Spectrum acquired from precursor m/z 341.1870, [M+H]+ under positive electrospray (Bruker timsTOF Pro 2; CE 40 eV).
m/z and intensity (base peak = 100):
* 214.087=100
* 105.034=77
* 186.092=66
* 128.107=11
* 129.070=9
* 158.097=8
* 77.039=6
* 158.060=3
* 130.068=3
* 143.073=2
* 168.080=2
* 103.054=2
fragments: 214.087 C13H12NO2+, 186.092 C12H12NO+, 158.097 C11H12N+, 128.107 C7H14NO+, 105.034 C7H5O+
formula: C20H24N2O3
smiles: O=C(CCCc1ncc(-c2ccccc2)o1)N1CCOC2CCCC21
